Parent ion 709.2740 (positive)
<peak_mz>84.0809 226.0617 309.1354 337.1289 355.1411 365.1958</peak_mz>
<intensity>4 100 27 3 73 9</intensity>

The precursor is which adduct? [2M+H]+
Empirical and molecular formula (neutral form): C18H18N4O4
Which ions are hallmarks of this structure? 84.0809 = tetrahydropyridinium (piperidine type)
How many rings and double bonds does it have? 12
What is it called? 1-[3-(pyrazine-2-amido)benzoyl]piperidine-2-carboxylic acid
Putative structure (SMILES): O=C(Nc1cccc(C(=O)N2CCCCC2C(=O)O)c1)c1cnccn1
Instrument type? Bruker timsTOF Pro 2
Energy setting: 40 eV
CCS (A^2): 257.9
